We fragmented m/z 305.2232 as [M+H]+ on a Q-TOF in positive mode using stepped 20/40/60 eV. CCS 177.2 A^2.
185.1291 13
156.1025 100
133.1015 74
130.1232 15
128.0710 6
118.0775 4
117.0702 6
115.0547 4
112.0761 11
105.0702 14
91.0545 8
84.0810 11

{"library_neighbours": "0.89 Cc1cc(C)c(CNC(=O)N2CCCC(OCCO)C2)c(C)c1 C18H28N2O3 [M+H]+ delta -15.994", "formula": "C18H28N2O2", "smiles": "CCOCC1CCN(C(=O)NCc2c(C)cc(C)cc2C)C1"}
